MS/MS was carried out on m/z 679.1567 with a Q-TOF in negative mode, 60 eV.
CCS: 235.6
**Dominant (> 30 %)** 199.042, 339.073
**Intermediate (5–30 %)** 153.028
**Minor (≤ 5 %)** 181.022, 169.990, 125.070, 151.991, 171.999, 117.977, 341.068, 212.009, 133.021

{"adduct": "[2M-H]-", "formula": "C11H15F3N4O3S", "smiles": "[nH]1nc(SCC(=O)NCC(F)(F)F)n(CC2CCCO2)c1=O"}
